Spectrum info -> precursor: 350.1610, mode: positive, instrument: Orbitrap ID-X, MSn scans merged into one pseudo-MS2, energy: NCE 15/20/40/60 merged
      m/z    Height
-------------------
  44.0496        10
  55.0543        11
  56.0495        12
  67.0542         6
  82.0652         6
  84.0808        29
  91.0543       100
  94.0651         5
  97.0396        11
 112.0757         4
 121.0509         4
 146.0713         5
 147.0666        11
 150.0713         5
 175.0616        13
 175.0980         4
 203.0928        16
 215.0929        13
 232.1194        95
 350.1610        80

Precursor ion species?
[M+H]+
Neutral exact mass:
349.1539
Possible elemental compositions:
C19H19N5O2 (-0.4 ppm), C13H26F3NO4S (+0.7 ppm), C14H22F3N5S (-3.1 ppm); 26 CHNOPSFCl formulas within 5 ppm
From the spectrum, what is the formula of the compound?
C19H19N5O2
Q: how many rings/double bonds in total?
13
Structure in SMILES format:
O=C(Cc1ccccc1)N1CCCC(c2nc(-c3cnccn3)no2)C1
